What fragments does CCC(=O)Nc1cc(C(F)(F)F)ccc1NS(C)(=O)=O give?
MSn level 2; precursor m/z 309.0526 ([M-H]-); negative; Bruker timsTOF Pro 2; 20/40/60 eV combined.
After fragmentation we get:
<pre>
- 78.986|6 CH3O2S-
- 115.030|4
- 135.036|2
- 155.043|39 C7H5F2N2-
- 174.041|3
- 175.049|38 C7H6F3N2-
- 181.022|6 C8H3F2N2O-
- 201.028|8 C8H4F3N2O-
- 213.064|7 C10H8F3N2-
- 231.075|32 C10H10F3N2O-
- 253.026|15 C8H8F3N2O2S-
- 309.053|100 C11H12F3N2O3S-
</pre>
CCS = 164.4
